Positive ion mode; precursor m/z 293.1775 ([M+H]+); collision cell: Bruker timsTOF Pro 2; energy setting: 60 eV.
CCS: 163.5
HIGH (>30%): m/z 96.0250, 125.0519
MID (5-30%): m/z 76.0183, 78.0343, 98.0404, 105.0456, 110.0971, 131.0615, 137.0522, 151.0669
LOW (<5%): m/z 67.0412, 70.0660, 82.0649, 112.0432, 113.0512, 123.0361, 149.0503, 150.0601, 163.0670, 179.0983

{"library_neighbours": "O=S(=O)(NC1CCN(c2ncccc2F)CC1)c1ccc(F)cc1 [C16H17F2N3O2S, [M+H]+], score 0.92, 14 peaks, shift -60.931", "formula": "C15H21FN4O", "smiles": "NC(=O)C1CCCN1C1CCN(c2ncccc2F)CC1"}
